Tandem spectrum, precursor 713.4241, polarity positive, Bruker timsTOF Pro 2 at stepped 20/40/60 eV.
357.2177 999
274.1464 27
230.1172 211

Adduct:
[2M+H]+
What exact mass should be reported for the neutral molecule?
356.2100
Top-ranked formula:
C21H28N2O3
Compute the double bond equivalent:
9
Give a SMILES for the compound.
O=C(c1cccc(NC(=O)C2CCCCC2)c1)N1CCOC2(CCC2)C1
